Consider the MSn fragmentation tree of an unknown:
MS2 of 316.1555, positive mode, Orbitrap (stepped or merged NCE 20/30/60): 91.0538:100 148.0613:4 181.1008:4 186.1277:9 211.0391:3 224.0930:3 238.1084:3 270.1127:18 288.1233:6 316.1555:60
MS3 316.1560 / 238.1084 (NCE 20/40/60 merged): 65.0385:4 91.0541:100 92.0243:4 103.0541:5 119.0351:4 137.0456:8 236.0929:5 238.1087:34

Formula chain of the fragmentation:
C19H18N5+, minus C6H6 gives C13H12N5+
{"adduct": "[M+H]+", "formula": "C19H17N5", "smiles": "N#Cc1cnc(N(Cc2ccccc2)Cc2ccccc2)nc1N"}
